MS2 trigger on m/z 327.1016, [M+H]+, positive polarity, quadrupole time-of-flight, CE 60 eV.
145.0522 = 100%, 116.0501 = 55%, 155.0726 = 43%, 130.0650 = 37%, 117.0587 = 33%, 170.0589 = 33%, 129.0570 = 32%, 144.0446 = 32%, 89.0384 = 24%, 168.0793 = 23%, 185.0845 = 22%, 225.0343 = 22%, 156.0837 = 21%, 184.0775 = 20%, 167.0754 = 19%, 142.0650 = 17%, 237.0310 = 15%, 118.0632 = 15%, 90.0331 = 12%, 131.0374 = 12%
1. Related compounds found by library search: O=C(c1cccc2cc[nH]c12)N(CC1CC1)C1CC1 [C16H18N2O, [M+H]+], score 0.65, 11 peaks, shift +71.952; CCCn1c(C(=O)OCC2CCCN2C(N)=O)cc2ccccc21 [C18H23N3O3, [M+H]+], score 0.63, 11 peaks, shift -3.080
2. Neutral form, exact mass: 326.0936
3. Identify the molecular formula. C14H18N2O5S
4. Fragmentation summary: 145.0522 C9H7NO+, 130.0650 C9H8N+, 116.0501 C8H6N+
5. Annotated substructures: carboxylic acid; aniline nitrogen; sulfonamide; benzene ring; morpholine
6. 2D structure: NS(=O)(=O)c1ccc(N2CCOC(C3CC3)C2)c(C(=O)O)c1
7. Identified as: 2-(2-cyclopropylmorpholin-4-yl)-5-sulfamoylbenzoic acid
